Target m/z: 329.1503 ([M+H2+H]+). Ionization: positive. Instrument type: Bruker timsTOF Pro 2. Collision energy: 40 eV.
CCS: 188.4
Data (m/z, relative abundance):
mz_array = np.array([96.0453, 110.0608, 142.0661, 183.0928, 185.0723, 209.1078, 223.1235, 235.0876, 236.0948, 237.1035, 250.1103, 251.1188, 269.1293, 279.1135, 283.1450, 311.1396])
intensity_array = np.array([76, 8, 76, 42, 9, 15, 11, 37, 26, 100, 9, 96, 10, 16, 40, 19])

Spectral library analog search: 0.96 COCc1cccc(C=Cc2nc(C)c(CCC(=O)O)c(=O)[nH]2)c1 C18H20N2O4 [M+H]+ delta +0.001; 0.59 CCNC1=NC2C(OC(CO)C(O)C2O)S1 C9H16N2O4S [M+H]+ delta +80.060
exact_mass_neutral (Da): 326.1267
Molecular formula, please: C18H18N2O4
Precursor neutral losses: H2O (water) to 311.1396; CH2O2 (formic acid (or H2O + CO)) to 283.1450
Identify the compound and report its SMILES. COc1ccc(-c2cncc(C(=O)N3CCC(C(=O)O)C3)c2)cc1
